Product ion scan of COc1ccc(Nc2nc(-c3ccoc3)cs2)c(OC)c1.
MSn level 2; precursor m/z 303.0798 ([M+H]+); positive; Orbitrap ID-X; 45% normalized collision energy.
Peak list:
#1 moz = 112.021; intensity = 18
#2 moz = 137.016; intensity = 100
#3 moz = 139.075; intensity = 17
#4 moz = 140.016; intensity = 20
#5 moz = 165.011; intensity = 19
#6 moz = 260.062; intensity = 11
#7 moz = 303.080; intensity = 18
